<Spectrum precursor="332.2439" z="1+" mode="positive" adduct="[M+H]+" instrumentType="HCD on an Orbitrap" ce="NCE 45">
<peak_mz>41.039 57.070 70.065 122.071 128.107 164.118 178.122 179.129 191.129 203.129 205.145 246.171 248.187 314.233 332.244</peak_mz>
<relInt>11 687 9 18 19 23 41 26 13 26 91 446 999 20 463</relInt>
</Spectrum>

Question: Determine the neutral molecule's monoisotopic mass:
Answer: 331.2372
Question: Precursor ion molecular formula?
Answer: C18H30N5O+
Question: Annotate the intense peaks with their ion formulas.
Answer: 248.187 C13H22N5+, 246.171 C13H20N5+, 57.070 C4H9+
Question: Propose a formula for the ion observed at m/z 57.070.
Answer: C4H9+
Question: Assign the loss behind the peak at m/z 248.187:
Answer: C5H8O
Question: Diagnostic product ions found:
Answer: 57.070 = butyl cation
Question: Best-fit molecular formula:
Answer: C18H29N5O
Question: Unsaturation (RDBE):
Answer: 7
Question: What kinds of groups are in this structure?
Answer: amide, aniline nitrogen, piperidine, piperazine
Question: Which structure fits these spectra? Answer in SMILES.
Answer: CC(C)(C)C(=O)N1CCN(c2ccc(N3CCCCC3)nn2)CC1
Question: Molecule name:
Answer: 2,2-DIMETHYL-1-{4-[6-(PIPERIDIN-1-YL)PYRIDAZIN-3-YL]PIPERAZIN-1-YL}PROPAN-1-ONE
